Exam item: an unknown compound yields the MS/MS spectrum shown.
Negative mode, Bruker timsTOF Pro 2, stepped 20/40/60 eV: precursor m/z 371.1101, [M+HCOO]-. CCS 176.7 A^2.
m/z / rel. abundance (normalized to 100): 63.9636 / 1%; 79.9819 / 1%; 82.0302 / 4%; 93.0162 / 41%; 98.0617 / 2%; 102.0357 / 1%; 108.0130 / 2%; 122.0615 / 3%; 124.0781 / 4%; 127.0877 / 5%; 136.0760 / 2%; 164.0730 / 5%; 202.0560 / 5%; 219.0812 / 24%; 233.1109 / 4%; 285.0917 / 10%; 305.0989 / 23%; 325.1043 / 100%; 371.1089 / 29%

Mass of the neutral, [M+HCOO]- basis: 371.1101 - 44.9982 = 326.1119 Da
Formula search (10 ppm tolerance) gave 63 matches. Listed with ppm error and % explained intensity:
C11H18F3N4O2P -0.2 ppm, 100%
C13H16F2N6S -1.9 ppm, 100%
C12H20F2N2O4S +2.2 ppm, 100%
C8H19FN8OS2 +3.6 ppm, 100%
C15H19FN2O3S +5.7 ppm, 100%
Product-ion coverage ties C12H20F2N2O4S with C13H16F2N6S; formula assigned as C12H20F2N2O4S (+2.2 ppm, RDBE 3).
The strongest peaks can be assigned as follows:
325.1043 C12H19F2N2O4S-, loss of formic acid from the adduct (CH2O2)
285.0917 C12H17N2O4S-, loss of CH4F2O2
233.1109 C10H15F2N2O2-, loss of C3H6O4S
219.0812 C8H15N2O3S-, loss of C5H6F2O3
127.0877 C6H11N2O-, loss of C7H10F2O5S
93.0162 C3H3F2O-, loss of C10H18N2O5S
82.0302 C4H4NO-, loss of C9H17F2NO5S
It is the C12H20F2N2O4S compound drawn as CCS(=O)(=O)N1CCCC(C(=O)N2CC(O)(C(F)F)C2)C1.
